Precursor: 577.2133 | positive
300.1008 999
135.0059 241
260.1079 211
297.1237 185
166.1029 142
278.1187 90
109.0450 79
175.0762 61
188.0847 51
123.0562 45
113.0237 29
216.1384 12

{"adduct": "[2M+Na]+", "formula": "C15H16FNO3", "precursor_ion": "C30H32F2N2NaO6+", "fragments": "300.1008 C15H16FNNaO3+, 260.1079 C15H15FNO2+, 188.0847 C10H12FNNa+, 166.1029 C10H13FN+, 109.0450 C7H6F+", "diagnostic_ions": "109.0450 = fluorobenzyl", "groups": "carboxylic acid; amide; benzene ring; aryl fluoride", "smiles": "O=C(O)C1CC1C(=O)N(Cc1cccc(F)c1)C1CC1", "instrument": "Bruker timsTOF Pro 2", "collision_energy": "40 eV", "ccs": "223.5"}
